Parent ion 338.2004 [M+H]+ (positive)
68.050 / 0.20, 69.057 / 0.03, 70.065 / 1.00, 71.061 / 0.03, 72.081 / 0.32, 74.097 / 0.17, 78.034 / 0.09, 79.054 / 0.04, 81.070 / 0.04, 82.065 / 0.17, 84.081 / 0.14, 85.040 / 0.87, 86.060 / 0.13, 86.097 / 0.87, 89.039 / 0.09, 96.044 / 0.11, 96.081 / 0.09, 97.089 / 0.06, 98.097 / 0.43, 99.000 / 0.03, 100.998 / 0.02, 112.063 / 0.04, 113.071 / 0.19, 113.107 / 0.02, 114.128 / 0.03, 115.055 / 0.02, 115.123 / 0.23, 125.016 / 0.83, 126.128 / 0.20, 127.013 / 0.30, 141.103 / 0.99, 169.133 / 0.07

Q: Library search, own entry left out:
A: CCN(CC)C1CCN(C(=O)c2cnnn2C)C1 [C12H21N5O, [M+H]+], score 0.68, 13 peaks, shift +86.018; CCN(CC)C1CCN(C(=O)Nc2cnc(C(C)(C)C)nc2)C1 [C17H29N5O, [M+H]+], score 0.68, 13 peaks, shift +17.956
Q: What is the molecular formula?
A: C18H28ClN3O
Q: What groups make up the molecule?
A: tertiary amine; urea; benzene ring; pyrrolidine; aryl chloride
Q: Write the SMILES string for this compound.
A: CCN(CC)C1CCN(C(=O)NCCCc2cccc(Cl)c2)C1
Q: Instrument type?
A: Bruker timsTOF Pro 2
Q: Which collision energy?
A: 60 eV
Q: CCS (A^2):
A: 175.5
